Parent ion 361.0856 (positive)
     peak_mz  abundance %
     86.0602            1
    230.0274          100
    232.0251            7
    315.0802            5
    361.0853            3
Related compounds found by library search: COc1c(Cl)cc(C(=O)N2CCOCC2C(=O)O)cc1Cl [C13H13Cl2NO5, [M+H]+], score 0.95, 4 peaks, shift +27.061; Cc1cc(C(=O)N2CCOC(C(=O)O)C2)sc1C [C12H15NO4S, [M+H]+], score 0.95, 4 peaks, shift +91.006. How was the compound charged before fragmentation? [M+H]+. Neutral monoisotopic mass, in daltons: 360.0780. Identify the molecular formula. C17H16N2O5S. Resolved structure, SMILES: O=C(Nc1cccc(C(=O)N2CCOCC2C(=O)O)c1)c1cccs1. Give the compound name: 4-[3-(thiophene-2-amido)benzoyl]morpholine-3-carboxylic acid. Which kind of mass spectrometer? Bruker timsTOF Pro 2. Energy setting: 20 eV. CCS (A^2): 185.1.
